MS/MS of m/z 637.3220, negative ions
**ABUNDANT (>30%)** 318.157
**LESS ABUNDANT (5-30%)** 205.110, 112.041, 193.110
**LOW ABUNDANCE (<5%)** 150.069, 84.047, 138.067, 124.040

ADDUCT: [2M-H]-
FORMULA: C15H21N5O3
FRAGMENTS: 318.157 C15H20N5O3-; 205.110 C10H13N4O-; 193.110 C9H13N4O-; 150.069 C7H8N3O-; 112.041 C5H6NO2-
SMILES: [nH]1c(C)nc(C(=O)N2CC(N3CC(C(=O)NC)CC3=O)C2)c1C
INSTRUMENT: Bruker timsTOF Pro 2
COLLISION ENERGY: stepped 20/40/60 eV
CCS: 245.4
